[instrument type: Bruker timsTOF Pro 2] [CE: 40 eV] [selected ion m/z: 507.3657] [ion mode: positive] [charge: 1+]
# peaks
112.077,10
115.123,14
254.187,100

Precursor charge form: [2M+H]+
Exact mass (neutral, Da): 253.1790
What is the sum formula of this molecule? C13H23N3O2
MS2 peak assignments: 254.187 C13H24N3O2+; 115.123 C6H15N2+; 112.077 C6H10NO+
RDBE: 4
Functional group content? amide; lactam; tertiary amine; piperazine
Which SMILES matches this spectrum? C1CN(C(=O)C2CC(C)CC(=O)N2)CCN1CC
Which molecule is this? (4S,6S)-6-(4-ethylpiperazine-1-carbonyl)-4-methylpiperidin-2-one
